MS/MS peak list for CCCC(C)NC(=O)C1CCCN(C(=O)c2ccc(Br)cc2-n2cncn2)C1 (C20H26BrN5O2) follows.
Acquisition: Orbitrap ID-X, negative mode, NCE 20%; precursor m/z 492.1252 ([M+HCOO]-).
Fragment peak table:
**+++ [30-100%]** 44.9977
**++ [5-30%]** 197.1660 [C11H21N2O-], 446.1232
